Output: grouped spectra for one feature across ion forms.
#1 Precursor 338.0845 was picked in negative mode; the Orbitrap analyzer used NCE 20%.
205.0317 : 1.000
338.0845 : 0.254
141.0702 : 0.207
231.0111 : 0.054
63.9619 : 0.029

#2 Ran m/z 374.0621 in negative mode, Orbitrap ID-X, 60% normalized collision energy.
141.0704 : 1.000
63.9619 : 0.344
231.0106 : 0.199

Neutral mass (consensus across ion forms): 339.0918 from 338.0845 as [M-H]-; 339.0927 from 374.0621 as [M+Cl]-
FORMULA: C19H17NO3S
FRAGMENTS: from the [M+Cl]- precursor, 63.9619 O2S-
SMILES: C(C(=O)Nc1cccc(C)c1)S(=O)(=O)c1ccc2ccccc2c1
